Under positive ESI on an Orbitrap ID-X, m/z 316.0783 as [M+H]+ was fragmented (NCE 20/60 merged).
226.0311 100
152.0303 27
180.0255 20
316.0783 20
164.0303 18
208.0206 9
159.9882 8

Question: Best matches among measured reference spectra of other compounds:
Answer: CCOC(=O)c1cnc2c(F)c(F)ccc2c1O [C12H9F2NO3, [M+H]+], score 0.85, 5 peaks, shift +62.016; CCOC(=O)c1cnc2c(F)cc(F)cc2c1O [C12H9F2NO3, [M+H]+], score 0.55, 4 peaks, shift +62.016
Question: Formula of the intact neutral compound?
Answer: C17H11F2NO3
Question: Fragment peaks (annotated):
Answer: 208.0206 C10H4F2NO2+, 180.0255 C9H4F2NO+, 164.0303 C9H4F2N+, 152.0303 C8H4F2N+
Question: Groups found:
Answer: ketone; methoxy; benzene ring; pyridine; aryl fluoride
Question: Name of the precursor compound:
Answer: 6,7-difluoro-3-(4-methoxybenzoyl)-1,4-dihydroquinolin-4-one
Question: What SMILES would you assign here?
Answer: COc1ccc(C(=O)c2c[nH]c3cc(F)c(F)cc3c2=O)cc1
